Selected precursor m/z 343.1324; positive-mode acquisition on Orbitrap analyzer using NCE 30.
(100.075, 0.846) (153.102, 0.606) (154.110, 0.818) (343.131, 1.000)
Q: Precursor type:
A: [M+H]+
Q: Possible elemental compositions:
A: C15H22N2O5S (+0.5 ppm), C21H20F2S (-0.7 ppm), C15H19F5O3 (-0.9 ppm), C13H24F2N2O2S2 (+1.2 ppm); 39 CHNOPSFCl formulas within 5 ppm
Q: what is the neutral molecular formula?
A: C15H22N2O5S
Q: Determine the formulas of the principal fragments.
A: 154.110 C8H14N2O+; 153.102 C8H13N2O+; 100.075 C5H10NO+
Q: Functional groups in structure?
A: alcohol, methoxy, tertiary amine, sulfonamide, benzene ring, morpholine, pyrrolidine
Q: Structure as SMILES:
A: COc1ccccc1S(=O)(=O)N1CC(O)C(N2CCOCC2)C1
Q: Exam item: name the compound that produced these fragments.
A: rac-(3R,4R)-1-(2-methoxybenzenesulfonyl)-4-(morpholin-4-yl)pyrrolidin-3-ol
